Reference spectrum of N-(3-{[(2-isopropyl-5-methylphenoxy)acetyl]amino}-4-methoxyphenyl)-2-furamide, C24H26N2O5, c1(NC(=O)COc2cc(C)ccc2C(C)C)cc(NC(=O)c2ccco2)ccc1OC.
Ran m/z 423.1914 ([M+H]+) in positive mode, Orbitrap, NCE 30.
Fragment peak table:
Mass | intensity | Annotation
121.0648 | 3 | C8H9O+
135.0804 | 5 | C9H11O+
149.0596 | 2 | C9H9O2+
163.1118 | 19 | C11H15O+
177.0660 | 100 | C9H9N2O2+
217.0973 | 19 | C12H13N2O2+
233.0922 | 18 | C12H13N2O3+
245.0921 | 39 | C13H13N2O3+
252.1167 | 2 | 
381.1439 | 4 | C21H21N2O5+
